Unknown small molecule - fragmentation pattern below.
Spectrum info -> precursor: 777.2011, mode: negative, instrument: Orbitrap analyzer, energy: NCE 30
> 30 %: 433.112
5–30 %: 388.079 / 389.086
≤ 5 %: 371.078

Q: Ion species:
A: [M+Cl]-
Q: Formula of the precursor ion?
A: C33H42ClO19-
Q: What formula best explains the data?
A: C33H42O19
Q: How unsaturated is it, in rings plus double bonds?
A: 13
Q: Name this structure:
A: Troxerutin
Q: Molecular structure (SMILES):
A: CC1OC(OCC2OC(Oc3c(-c4ccc(OCCO)c(OCCO)c4)oc4cc(OCCO)cc(O)c4c3=O)C(O)C(O)C2O)C(O)C(O)C1O
